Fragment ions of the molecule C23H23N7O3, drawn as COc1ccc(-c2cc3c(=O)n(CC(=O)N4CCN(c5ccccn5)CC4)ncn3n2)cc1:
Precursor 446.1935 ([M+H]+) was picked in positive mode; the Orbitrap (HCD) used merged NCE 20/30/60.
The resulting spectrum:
strong (>30%): 255.0876 164.1182 446.1928
medium (5-30%): 283.0828 173.0710 121.0759 218.0687 219.0765 144.0569
weak (<5%): 201.0659 132.0568 101.1072 58.0651 227.0932 227.0686 200.0582
